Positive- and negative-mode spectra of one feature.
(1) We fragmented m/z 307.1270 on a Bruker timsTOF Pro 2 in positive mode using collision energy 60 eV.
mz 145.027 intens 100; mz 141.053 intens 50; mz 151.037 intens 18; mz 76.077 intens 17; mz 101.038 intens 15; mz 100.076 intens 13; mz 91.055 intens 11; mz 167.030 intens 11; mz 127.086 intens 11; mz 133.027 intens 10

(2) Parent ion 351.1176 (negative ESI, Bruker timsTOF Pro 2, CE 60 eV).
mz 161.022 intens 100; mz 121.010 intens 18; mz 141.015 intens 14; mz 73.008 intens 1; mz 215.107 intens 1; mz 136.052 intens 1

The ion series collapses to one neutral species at 306.1197 from 307.1270 as [M+H]+; 306.1194 from 351.1176 as [M+HCOO]-.
Molecular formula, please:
C13H17F3N2O3
Base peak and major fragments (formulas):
from the [M+H]+ precursor, 167.030 C9H5F2O+; 145.027 C9H5O2+; 101.038 C8H5+; 100.076 C5H10NO+; 76.077 C3H10NO+
SMILES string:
CC(O)CNC(=O)NCCOc1ccc(C(F)(F)F)cc1
